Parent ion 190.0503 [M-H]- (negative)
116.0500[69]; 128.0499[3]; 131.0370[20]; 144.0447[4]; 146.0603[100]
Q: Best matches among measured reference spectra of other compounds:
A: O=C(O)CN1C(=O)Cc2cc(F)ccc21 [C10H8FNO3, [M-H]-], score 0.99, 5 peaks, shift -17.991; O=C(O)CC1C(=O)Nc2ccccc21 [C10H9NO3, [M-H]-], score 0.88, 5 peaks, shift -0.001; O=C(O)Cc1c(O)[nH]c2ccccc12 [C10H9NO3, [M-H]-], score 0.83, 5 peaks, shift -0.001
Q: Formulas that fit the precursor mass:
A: C5H10ClN5O (+1.0 ppm), C8H11F2NS (-2.4 ppm), C5H9F4NO2 (+3.3 ppm), C10H9NO3 (-3.5 ppm)
Q: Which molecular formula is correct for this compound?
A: C10H9NO3
Q: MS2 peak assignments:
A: 146.0603 C9H8NO-; 144.0447 C9H6NO-; 131.0370 C8H5NO-; 128.0499 C9H6N-; 116.0500 C8H6N-
Q: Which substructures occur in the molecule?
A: carboxylic acid, lactam, benzene ring
Q: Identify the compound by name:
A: 2-(2-oxo-2,3-dihydro-1H-indol-1-yl)acetic acid
Q: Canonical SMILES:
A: O=C(O)CN1C(=O)Cc2ccccc21
Q: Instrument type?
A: Orbitrap ID-X
Q: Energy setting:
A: NCE 30
